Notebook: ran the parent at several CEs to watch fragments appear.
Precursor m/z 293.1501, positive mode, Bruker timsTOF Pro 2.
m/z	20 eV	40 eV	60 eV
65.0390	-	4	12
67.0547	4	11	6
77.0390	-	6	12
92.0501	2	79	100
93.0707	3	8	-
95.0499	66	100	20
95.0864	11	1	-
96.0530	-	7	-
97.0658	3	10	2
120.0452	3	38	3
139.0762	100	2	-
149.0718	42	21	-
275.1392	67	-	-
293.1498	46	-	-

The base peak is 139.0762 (C8H11O2+) when the collision energy is low and 92.0501 (C6H6N+) when it is high.
1. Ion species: [M+H]+
2. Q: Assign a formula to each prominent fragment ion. 275.1392 C15H19N2O3+; 149.0718 C8H9N2O+; 139.0762 C8H11O2+; 120.0452 C7H6NO+; 97.0658 C6H9O+; 95.0864 C7H11+; 95.0499 C6H7O+; 92.0501 C6H6N+
3. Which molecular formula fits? C15H20N2O4
4. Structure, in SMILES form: Cc1cccc(C(=O)NCC(C(=O)O)C2CCOCC2)n1
